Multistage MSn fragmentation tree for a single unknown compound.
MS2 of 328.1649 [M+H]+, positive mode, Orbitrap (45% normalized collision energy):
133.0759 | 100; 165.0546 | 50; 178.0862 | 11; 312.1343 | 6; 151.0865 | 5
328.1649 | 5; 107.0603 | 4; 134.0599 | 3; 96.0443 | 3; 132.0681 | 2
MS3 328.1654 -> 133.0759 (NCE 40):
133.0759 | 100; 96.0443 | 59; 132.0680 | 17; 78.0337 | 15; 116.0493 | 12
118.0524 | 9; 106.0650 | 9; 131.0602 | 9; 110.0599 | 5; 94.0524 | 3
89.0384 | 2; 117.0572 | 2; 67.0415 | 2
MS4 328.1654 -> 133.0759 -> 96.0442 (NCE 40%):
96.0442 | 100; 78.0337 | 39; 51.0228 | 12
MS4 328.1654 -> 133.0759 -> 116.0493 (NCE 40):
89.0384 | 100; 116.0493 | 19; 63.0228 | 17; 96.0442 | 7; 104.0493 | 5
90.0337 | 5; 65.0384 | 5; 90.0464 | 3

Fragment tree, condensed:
C18H22N3O3+ -(C10H13NO3)-> C8H9N2+ -(H3N)-> C8H6N+
Empirical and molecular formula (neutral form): C18H21N3O3. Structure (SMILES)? COc1ccc(C(=O)N(C)C2CN(c3ccccn3)C2)cc1OC.
